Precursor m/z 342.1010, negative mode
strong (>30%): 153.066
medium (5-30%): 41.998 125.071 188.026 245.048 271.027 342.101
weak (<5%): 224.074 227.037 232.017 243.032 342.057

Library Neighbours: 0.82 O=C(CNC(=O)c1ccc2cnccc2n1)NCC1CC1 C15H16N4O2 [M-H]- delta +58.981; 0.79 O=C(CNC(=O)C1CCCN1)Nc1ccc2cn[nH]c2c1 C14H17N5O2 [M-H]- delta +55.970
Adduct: [M-H]-
Formula: C18H18ClN3O2
Fragments: 245.048 C13H10ClN2O-; 153.066 C7H9N2O2-; 125.071 C6H9N2O-
Diagnostic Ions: 41.998 = cyanate
Groups: amide; benzene ring; pyridine; aryl chloride
Smiles: O=C(CNC(=O)c1cncc(-c2ccc(Cl)cc2)c1)NCC1CC1
Instrument: Orbitrap ID-X
Collision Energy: NCE 30%
